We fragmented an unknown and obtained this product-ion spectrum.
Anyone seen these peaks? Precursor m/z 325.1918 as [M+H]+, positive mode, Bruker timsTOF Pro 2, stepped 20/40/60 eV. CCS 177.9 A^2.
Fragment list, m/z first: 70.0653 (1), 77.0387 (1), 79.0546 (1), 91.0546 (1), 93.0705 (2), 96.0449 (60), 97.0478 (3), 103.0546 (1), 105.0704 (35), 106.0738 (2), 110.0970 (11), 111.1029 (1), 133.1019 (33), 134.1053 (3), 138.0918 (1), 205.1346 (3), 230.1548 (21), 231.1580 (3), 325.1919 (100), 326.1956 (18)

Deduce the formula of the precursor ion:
C20H25N2O2+
For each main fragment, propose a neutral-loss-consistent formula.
230.1548 C15H20NO+; 133.1019 C10H13+; 96.0449 C5H6NO+
What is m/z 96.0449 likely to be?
C5H6NO+
m/z 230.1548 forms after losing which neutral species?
C5H5NO
Neutral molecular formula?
C20H24N2O2
Functional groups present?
amide; benzene ring; pyridine; pyrrolidine
Output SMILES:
Cc1ccccc1C(C)(C)C(=O)N1CCC(Oc2cccnc2)C1
